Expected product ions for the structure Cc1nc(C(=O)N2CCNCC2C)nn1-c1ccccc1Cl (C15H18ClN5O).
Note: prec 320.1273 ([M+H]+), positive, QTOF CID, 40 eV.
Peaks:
abundant: 220.028 [C10H7ClN3O+]; 219.044 [C10H8ClN4+]; 263.071 [C12H12ClN4O+]
less abundant: 151.007; 303.104 [C15H16ClN4O+]
low abundance: 238.039; 179.001; 123.000
CCS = 173.4
